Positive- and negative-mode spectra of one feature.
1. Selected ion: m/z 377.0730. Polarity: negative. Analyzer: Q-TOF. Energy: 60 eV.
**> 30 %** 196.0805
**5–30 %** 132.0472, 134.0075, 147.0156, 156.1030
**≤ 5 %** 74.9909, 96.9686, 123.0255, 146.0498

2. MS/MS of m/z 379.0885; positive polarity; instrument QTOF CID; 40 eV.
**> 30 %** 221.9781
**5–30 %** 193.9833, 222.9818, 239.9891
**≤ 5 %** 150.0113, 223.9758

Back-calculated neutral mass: 378.0803 from 377.0730 as [M-H]-; 378.0812 from 379.0885 as [M+H]+.
FORMULA	C18H19ClN2O3S
FRAGMENTS	from the [M+H]+ precursor, 221.9781 C10H5ClNOS+, 193.9833 C9H5ClNS+
SMILES	C(CC(=O)O)C1CCCN(C(=O)c2csc(-c3ccccc3Cl)n2)C1
